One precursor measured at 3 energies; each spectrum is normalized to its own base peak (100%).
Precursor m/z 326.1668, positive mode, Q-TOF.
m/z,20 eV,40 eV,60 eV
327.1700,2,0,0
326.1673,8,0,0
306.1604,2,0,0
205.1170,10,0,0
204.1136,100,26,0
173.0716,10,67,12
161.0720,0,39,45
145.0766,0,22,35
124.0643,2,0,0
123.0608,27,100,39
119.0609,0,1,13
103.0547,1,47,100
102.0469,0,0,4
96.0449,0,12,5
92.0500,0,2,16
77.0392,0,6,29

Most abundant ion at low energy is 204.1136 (C11H14N3O+); at high energy it is 103.0547 (C8H7+).
Adduct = [M+H]+
Formula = C19H20FN3O
Smiles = Cc1cccn2c(=O)cc(CN(C)C(C)c3ccc(F)cc3)nc12
